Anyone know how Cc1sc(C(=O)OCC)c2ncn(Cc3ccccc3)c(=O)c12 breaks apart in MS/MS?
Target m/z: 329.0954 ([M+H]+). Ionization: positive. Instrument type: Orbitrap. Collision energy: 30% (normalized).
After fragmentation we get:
91.0544,36 [C7H7+]|283.0557,8|301.0662,100
